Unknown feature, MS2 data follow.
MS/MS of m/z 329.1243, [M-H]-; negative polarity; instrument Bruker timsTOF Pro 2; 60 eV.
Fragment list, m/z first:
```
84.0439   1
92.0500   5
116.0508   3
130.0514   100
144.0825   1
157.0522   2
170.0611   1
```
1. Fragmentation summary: 130.0514 C5H8NO3-
2. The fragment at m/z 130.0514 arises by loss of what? C11H9N3O
3. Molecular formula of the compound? C16H18N4O4
4. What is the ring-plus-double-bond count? 10
5. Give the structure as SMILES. Cc1c(CC(=O)N2CCOC(C(=O)O)C2)nnn1-c1ccccc1
